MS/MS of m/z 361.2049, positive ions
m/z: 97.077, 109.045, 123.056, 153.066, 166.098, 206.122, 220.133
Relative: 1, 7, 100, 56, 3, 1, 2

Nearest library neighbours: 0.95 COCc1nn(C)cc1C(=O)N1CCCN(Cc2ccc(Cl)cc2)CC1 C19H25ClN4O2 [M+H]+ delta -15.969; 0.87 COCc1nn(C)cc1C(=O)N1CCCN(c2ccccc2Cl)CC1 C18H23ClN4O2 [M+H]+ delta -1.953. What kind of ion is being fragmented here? [M+H]+. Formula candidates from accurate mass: C19H25FN4O2 (+4.1 ppm), C19H33FOS2 (+5.4 ppm), C11H29FN6O4S (+5.9 ppm), C18H33ClN2OS (-7.2 ppm), C15H28N4O6 (-9.1 ppm); 47 CHNOPSFCl formulas within 10 ppm. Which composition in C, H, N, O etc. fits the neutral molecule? C19H25FN4O2. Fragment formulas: 153.066 C7H9N2O2+, 109.045 C7H6F+. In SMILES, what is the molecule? COCc1nn(C)cc1C(=O)N1CCCN(Cc2ccc(F)cc2)CC1. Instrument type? Bruker timsTOF Pro 2. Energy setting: 40 eV.
